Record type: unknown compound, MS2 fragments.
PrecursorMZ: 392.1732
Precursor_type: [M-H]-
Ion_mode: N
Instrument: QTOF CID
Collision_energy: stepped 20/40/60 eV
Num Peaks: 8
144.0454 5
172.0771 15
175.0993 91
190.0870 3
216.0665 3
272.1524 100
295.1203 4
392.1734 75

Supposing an [M-H]- ion, M works out to 392.1732 + 1.0073 = 393.1805 Da.
Of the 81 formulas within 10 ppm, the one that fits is C21H23N5O3 (+1.0 ppm, RDBE 13).
The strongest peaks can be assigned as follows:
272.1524 C14H18N5O-, loss of C7H4O2
216.0665 C12H10NO3-, loss of C9H12N4
190.0870 C11H12NO2-, loss of C10H10N4O
175.0993 C9H11N4-, loss of C12H11NO3
172.0771 C11H10NO-, loss of C10H12N4O2
144.0454 C9H6NO-, loss of C12H16N4O2
Annotation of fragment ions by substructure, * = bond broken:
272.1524 *N1CCCC1C(=O)Nc1ccc2nnc(C(C)C)n2c1
216.0665 *C(=O)C1CCCN1C(=O)c1ccccc1O
190.0870 *C1CCCN1C(=O)c1ccccc1O
175.0993 *Nc1ccc2nnc(C(C)C)n2c1
Structure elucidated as CC(C)c1nnc2ccc(NC(=O)C3CCCN3C(=O)c3ccccc3O)cn12; its formula is C21H23N5O3.
